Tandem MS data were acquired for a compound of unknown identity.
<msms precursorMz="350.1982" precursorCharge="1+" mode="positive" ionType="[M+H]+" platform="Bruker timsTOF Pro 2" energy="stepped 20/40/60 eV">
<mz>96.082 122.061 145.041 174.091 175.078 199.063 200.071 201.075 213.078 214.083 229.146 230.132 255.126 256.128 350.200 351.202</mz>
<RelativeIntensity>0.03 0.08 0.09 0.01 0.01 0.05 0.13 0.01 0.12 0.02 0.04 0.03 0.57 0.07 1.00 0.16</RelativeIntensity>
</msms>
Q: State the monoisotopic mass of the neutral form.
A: 349.1903
Q: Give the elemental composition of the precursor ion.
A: C20H24N5O+
Q: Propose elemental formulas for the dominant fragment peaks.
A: 255.126 C14H15N4O+; 229.146 C13H17N4+; 213.078 C11H9N4O+; 200.071 C10H8N4O+; 199.063 C10H7N4O+; 122.061 C7H8NO+
Q: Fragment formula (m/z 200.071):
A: C10H8N4O+
Q: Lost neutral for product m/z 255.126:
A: C6H9N
Q: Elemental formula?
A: C20H23N5O
Q: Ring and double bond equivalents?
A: 12
Q: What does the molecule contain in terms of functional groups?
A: amide; benzene ring
Q: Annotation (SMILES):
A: Cc1ccn(C)c1C(=O)Nc1ccc(-c2nnc3n2CCCCC3)cc1
